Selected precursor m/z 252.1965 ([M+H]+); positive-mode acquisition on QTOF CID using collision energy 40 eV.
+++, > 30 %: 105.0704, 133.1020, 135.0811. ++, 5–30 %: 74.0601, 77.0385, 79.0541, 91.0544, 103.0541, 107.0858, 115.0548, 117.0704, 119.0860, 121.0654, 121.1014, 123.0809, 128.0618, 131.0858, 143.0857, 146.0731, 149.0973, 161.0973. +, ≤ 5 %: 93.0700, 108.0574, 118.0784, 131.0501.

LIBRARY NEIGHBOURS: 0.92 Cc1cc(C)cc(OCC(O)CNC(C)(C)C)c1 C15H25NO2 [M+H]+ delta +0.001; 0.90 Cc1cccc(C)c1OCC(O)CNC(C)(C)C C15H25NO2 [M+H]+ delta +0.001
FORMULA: C15H25NO2
FRAGMENTS: 161.0973 C11H13O+; 146.0731 C10H10O+; 135.0811 C9H11O+; 133.1020 C10H13+; 123.0809 C8H11O+; 107.0858 C8H11+; 105.0704 C8H9+; 74.0601 C3H8NO+
SMILES: Cc1ccc(OCC(O)CNC(C)(C)C)cc1C
